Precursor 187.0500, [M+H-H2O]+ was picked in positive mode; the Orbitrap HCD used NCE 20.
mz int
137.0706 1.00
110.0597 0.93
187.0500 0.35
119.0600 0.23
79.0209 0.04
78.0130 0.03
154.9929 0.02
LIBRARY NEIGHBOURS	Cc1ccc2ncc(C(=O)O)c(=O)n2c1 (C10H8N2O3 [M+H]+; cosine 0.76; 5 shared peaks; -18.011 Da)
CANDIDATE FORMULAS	C8H10F2N2S (+0.1 ppm), C10H8N2O3 (-1.0 ppm), C7H12ClF3O (+2.0 ppm), C6H12F3O2P (+2.9 ppm), C5H9ClN6O (+3.2 ppm)
FORMULA	C10H8N2O3
FRAGMENTS	119.0600 C7H7N2+
SMILES	C(=O)(O)c1cnc2c(C)cccn2c1=O
NAME	9-METHYL-4-OXO-4H-PYRIDO[1,2-A]PYRIMIDINE-3-CARBOXYLIC ACID
